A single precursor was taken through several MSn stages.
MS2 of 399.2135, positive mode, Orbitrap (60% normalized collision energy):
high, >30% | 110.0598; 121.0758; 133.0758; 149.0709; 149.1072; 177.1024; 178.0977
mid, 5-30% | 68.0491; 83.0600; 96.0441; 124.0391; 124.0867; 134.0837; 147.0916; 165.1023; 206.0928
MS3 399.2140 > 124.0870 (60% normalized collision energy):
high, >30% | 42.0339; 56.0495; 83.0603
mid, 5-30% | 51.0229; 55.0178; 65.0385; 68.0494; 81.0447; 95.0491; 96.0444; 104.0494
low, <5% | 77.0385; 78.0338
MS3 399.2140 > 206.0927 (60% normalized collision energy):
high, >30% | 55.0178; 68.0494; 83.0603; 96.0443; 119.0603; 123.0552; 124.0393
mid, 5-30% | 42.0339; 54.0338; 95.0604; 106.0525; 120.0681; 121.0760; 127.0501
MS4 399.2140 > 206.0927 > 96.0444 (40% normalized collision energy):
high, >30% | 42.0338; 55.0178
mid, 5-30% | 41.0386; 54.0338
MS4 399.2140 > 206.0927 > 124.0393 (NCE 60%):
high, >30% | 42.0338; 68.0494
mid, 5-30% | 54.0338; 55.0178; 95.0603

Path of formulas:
C20H27N6O3+ -(C14H17N3O3)-> C6H10N3+
C20H27N6O3+ -(C10H15N3O)-> C10H12N3O2+ -(C5H6N2O)-> C5H6NO+
C20H27N6O3+ -(C10H15N3O)-> C10H12N3O2+ -(C4H6N2)-> C6H6NO2+
adduct	[M+H]+
formula	C20H26N6O3
smiles	CN1C(=O)CC(C(=O)NCc2cccnc2N2CCOCC2)C1c1nccn1C
